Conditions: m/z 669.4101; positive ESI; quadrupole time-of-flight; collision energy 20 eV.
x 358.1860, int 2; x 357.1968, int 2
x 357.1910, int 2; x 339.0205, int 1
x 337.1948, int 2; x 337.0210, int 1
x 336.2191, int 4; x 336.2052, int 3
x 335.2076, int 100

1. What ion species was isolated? [2M+H]+
2. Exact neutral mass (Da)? 334.2005
3. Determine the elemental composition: C17H26N4O3
4. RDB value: 7
